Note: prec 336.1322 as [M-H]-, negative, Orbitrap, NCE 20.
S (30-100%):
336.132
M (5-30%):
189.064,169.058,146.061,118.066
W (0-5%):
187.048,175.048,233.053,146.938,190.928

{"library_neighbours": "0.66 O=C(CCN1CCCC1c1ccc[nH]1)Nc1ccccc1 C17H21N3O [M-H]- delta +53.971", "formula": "C17H18F3N3O", "smiles": "CC(NC(=O)Cn1nc(C(F)(F)F)cc1C1CC1)c1ccccc1", "name": "2-[5-cyclopropyl-3-(trifluoromethyl)-1H-pyrazol-1-yl]-N-(1-phenylethyl)acetamide"}
